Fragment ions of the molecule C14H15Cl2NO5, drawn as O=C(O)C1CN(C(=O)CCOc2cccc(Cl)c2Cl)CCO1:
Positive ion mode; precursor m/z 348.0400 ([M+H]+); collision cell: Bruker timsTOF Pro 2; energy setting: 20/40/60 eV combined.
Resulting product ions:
186.077; 100.0 C8H12NO4+ | 348.041; 88.7 C14H16Cl2NO5+ | 86.061; 80.8 C4H8NO+ | 132.066; 79.1 C5H10NO3+ | 174.972; 48.3 C7H5Cl2O+ | 130.050; 46.0 C5H8NO3+ |
216.982; 30.3 C9H7Cl2O2+ | 302.035; 28.4 C13H14Cl2NO3+ | 111.000; 23.6 C6H4Cl+ | 144.961; 17.0 C6H3Cl2+ | 146.977; 16.2 C6H5Cl2+ | 158.082; 7.4 C7H12NO3+ |
172.967; 5.4 | 84.045; 5.0 C4H6NO+ | 108.985; 4.3 C6H2Cl+ | 112.040; 3.8 C5H6NO2+ | 140.071; 3.4 C7H10NO2+
